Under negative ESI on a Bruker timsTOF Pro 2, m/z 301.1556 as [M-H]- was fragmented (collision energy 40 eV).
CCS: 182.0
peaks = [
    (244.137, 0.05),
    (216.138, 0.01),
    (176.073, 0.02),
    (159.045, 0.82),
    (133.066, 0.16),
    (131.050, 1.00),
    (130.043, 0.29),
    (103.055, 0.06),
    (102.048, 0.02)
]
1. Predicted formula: C17H22N2O3
2. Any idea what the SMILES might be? CNC(=O)C1CCN(C(=O)C2CCc3cccc(O)c32)CC1
